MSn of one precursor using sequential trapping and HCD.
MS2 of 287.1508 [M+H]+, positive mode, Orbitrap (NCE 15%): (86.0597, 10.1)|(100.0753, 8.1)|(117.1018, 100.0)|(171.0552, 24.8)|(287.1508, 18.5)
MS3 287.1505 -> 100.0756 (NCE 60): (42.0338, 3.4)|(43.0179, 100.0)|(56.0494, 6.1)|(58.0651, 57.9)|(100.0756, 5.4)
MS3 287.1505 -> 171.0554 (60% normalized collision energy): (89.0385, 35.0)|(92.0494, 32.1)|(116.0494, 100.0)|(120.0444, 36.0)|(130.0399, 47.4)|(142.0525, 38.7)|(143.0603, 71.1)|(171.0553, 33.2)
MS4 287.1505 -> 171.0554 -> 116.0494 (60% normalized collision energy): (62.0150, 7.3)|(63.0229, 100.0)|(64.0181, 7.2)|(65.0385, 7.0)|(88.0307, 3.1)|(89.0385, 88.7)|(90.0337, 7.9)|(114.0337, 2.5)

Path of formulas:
C15H19N4O2+ -(C10H9N3O)-> C5H10NO+
C15H19N4O2+ -(C5H12N2O)-> C10H7N2O+ -(C2HNO)-> C8H6N+
FORMULA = C15H18N4O2
SMILES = CC(=O)NCCN(C)C(=O)c1ccccc1-c1ncc[nH]1
